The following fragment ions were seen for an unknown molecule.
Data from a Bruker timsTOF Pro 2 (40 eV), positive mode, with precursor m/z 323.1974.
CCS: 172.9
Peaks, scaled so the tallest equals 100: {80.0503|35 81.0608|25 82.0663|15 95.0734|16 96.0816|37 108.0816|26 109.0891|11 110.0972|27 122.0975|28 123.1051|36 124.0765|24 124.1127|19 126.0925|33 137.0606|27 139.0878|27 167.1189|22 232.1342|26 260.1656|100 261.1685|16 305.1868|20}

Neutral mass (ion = [M+H]+): 323.1974 - 1.0073 = 322.1901 Da.
10 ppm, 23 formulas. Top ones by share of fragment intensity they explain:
C10H26N8O2S +0.6 ppm, 88%
C17H26N2O4 +2.7 ppm, 93%
C11H27N6O3P +5.9 ppm, 91%
C10H23FN8O3 +7.5 ppm, 91%
Looks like C17H26N2O4 is the answer: fragments fit, +2.7 ppm, RDBE 6.
Which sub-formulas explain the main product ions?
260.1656 C16H22NO2+, loss of CH5NO2
139.0878 C7H11N2O+, loss of C10H16O3
137.0606 C8H9O2+, loss of C9H18N2O2
126.0925 C7H12NO+, loss of C10H15NO3
123.1051 C8H13N+, loss of C9H14NO4
122.0975 C8H12N+, loss of C9H15NO4
110.0972 C7H12N+, loss of C10H15NO4
96.0816 C6H10N+, loss of C11H17NO4
80.0503 C5H6N+, loss of C12H21NO4
Bond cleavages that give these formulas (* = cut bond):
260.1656 *CC1(*)CCCN(CCOc2ccccc2OCC)C1
139.0878 *N1CCCC(*)(CC(N)=O)C1
137.0606 *Oc1ccccc1OCC
The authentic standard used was 2-{1-[2-(2-ethoxyphenoxy)ethyl]-3-hydroxypiperidin-3-yl}acetamide, C17H26N2O4, SMILES CCOc1ccccc1OCCN1CCCC(O)(CC(N)=O)C1.
